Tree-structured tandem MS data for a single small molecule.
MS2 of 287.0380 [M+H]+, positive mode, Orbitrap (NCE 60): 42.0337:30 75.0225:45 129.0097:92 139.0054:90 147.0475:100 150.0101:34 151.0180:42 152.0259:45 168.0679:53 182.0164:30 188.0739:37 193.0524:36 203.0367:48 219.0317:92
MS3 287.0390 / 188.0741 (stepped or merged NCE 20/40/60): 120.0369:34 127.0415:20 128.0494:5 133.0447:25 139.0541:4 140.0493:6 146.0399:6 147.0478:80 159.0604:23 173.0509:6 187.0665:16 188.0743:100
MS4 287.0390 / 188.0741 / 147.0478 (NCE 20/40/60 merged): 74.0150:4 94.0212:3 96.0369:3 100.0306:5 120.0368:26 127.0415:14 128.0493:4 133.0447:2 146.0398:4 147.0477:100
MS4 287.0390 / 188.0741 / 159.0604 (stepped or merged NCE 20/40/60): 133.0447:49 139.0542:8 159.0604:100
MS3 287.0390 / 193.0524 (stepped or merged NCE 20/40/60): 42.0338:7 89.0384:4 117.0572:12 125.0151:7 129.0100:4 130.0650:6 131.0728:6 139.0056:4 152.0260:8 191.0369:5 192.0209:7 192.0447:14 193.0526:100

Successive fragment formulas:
C12H10ClF2N2O2+, minus CHClFO2 gives C11H9FN2+, minus C2H3N gives C9H6FN+
C12H10ClF2N2O2+, minus CHClFO2 gives C11H9FN2+, minus HN2 gives C11H8F+
C12H10ClF2N2O2+, minus C2F2O2 gives C10H10ClN2+
formula	C12H9ClF2N2O2
smiles	Cc1nn(-c2cccc(Cl)c2)c(C(F)F)c1C(=O)O
name	1-(3-chlorophenyl)-5-(difluoromethyl)-3-methyl-1H-pyrazole-4-carboxylic acid
